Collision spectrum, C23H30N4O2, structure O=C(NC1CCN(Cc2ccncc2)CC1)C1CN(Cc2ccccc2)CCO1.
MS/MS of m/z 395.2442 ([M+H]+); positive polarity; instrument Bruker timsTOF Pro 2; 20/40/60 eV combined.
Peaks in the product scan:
peak_mz, INTENSITY
395.245, 100
91.055, 55
175.124, 24
173.108, 8
92.052, 8
176.108, 4
170.097, 3
121.077, 2
